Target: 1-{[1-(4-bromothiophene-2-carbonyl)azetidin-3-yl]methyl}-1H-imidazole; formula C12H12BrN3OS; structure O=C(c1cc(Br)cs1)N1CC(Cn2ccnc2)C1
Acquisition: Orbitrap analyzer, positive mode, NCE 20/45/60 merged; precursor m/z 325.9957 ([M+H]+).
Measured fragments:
69.0443:7 81.0443:4 99.9973:4 106.0522:2 109.0757:9 120.0805:4 121.0757:8 139.0863:3 188.9003:100 307.9852:3 325.9954:99
